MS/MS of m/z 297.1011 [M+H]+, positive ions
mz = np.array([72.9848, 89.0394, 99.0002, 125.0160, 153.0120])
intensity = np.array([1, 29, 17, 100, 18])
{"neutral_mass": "296.0928", "formula": "C14H17ClN2O3", "fragments": "153.0120 C8H6ClO+; 125.0160 C7H6Cl+; 89.0394 C7H5+", "smiles": "Cc1cc(C(=O)N2CCCC(O)(C(N)=O)C2)ccc1Cl", "name": "1-(4-chloro-3-methylbenzoyl)-3-hydroxypiperidine-3-carboxamide", "instrument": "Bruker timsTOF Pro 2", "collision_energy": "60 eV", "ccs": "166.8"}
